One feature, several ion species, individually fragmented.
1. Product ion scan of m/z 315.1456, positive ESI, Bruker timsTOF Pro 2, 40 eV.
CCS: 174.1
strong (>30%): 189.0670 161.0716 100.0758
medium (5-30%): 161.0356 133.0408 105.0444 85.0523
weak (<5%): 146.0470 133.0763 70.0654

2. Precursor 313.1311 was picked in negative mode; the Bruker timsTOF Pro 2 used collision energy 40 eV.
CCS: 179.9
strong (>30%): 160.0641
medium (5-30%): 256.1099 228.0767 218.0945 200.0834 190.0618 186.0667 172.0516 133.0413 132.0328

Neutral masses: 314.1383 from 315.1456 as [M+H]+; 314.1384 from 313.1311 as [M-H]-.
FORMULA	C16H18N4O3
FRAGMENTS	from the [M+H]+ precursor, 189.0670 C10H9N2O2+, 161.0716 C9H9N2O+, 161.0356 C8H5N2O2+, 133.0408 C7H5N2O+, 100.0758 C5H10NO+
SMILES	CCn1c(=O)[nH]c2ccc(C(=O)N3CC(=O)N(C)C4CC43)cc21
